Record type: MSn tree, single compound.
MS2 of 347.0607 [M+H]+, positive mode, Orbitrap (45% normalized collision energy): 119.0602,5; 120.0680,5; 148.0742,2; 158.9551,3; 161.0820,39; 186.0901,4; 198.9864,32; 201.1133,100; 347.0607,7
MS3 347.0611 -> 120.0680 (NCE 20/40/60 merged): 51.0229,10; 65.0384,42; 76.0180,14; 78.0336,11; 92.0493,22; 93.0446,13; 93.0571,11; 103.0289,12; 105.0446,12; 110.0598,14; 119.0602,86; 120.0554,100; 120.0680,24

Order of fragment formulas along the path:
C14H16BrN6+ -(C7H8BrN4)-> C7H8N2+
What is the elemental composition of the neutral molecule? C14H15BrN6. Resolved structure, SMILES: Cn1c(N2CC(Cn3cc(Br)cn3)C2)nc2cccnc21.
